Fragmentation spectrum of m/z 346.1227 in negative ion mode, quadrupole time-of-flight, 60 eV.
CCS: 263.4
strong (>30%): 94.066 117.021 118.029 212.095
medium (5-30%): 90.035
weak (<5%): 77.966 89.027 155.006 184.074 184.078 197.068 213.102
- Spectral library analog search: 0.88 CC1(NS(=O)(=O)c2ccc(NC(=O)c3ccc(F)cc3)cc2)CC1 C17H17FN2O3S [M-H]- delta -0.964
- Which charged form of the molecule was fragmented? [M-H]-
- Possible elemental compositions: C12H28Cl2N3O2P (+1.0 ppm), C17H21N3O3S (-1.1 ppm), C13H25F3NO2PS (+1.2 ppm), C17H18FN3O4 (+5.3 ppm), C20H17N3O3 (+8.6 ppm); 73 CHNOPSFCl formulas within 10 ppm
- Anyone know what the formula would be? C17H21N3O3S
- Determine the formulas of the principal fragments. 212.095 C13H12N2O-, 118.029 C7H4NO-, 117.021 C7H3NO-, 94.066 C6H8N-, 90.035 C6H4N-
- Name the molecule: N-{4-[(cyclopropylmethyl)sulfamoyl]phenyl}-1,5-dimethyl-1H-pyrrole-2-carboxamide
- Structure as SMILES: Cc1ccc(C(=O)Nc2ccc(S(=O)(=O)NCC3CC3)cc2)n1C
